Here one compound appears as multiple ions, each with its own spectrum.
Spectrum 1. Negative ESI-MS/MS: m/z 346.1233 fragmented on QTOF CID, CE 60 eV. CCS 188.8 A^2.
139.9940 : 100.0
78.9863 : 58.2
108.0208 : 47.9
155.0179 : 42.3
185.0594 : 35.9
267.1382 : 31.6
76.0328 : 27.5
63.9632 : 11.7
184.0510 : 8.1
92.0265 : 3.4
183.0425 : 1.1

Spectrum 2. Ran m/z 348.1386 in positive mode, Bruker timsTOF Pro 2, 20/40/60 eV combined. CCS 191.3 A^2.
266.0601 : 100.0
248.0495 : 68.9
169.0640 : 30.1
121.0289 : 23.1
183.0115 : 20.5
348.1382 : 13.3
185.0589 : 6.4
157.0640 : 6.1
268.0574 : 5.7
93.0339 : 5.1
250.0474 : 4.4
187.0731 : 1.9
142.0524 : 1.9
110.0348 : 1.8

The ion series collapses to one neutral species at 347.1306 from 346.1233 as [M-H]-, 347.1313 from 348.1386 as [M+H]+.
- Determine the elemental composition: C17H21N3O3S
- Which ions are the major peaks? from the [M-H]- precursor, 267.1382 C16H17N3O-, 155.0179 C7H7O2S-, 108.0208 C4H2N3O-, 78.9863 CH3O2S-, 76.0328 C6H4-
- Structural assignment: CS(=O)(=O)c1ccc(C(=O)Nc2ccnn2C2CCCCC2)cc1
